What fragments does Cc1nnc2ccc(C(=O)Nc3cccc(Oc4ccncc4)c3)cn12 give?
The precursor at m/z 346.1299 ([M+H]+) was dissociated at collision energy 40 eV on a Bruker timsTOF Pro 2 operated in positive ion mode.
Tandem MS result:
# Big peaks (> 30 %)
213.0660; 251.0818; 346.1292
# Mid-size peaks (5–30 %)
121.0397; 132.0556; 134.0711; 160.0506; 223.0870
Collision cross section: 178.4
